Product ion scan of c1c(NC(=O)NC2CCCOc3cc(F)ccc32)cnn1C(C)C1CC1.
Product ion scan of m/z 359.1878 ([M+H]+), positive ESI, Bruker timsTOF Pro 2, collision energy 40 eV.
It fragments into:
69.0705  36 [C5H9+]; 84.0563  23 [C3H6N3+]; 109.0450  262 [C7H6F+]; 110.0352  263 [C4H4N3O+]; 125.0401  92 [C7H6FO+];
127.0618  245 [C4H7N4O+]; 137.0764  158 [C9H10F+]; 165.0714  1000 [C10H10FO+]; 178.0978  32 [C9H12N3O+]
